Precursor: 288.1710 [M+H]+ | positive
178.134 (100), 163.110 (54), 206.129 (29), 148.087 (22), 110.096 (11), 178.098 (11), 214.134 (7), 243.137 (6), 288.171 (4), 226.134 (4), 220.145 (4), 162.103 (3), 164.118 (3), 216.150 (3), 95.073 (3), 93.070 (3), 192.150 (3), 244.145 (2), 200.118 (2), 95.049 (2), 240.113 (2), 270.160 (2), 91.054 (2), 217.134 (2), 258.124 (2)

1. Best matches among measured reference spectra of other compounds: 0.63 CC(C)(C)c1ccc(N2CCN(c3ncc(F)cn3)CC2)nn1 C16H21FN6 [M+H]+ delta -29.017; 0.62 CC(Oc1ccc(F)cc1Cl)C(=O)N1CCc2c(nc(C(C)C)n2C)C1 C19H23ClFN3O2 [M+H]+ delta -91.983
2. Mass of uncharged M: 287.1634
3. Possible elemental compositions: C16H21N3O2 (+1.2 ppm), C11H24F3N3S (-2.0 ppm), C13H22FN3O3 (-2.8 ppm); 9 CHNOPSFCl formulas within 5 ppm
4. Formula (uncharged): C16H21N3O2
5. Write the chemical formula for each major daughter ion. 206.129 C11H16N3O+; 178.134 C10H16N3+; 163.110 C9H13N3+
6. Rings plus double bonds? 8
7. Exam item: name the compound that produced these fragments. 4-(4-tert-butylpyrimidin-2-yl)-2-(furan-2-yl)morpholine
8. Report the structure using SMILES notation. CC(C)(C)c1ccnc(N2CCOC(c3ccco3)C2)n1
9. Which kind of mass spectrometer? Orbitrap ID-X
10. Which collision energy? NCE 45%
